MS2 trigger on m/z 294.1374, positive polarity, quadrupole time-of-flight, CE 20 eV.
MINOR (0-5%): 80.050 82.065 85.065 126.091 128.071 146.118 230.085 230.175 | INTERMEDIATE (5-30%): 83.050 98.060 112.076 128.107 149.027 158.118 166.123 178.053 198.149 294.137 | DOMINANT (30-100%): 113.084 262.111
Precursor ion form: [M+H]+. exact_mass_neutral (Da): 293.1297. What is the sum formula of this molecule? C12H23NO5S. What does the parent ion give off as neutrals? CH4O (methanol) to 262.111. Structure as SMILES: COCC1CC(OC)CN1S(=O)(=O)CC1CCOC1.
